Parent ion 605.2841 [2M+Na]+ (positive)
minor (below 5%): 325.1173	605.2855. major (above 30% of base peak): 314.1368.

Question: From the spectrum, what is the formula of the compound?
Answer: C16H21NO4
Question: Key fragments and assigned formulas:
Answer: 314.1368 C16H21NNaO4+
Question: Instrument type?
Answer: Bruker timsTOF Pro 2
Question: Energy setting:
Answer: 20 eV
Question: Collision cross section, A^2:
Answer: 246.6
